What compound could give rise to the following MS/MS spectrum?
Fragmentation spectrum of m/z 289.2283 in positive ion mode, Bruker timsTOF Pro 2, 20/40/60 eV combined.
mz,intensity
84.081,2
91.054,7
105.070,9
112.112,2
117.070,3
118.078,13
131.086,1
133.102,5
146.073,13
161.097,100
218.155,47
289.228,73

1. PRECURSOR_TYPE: [M+H]+
2. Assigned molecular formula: C18H28N2O
3. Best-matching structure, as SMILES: CC(C)(C)c1ccc(C(=O)NCCCN2CCCC2)cc1
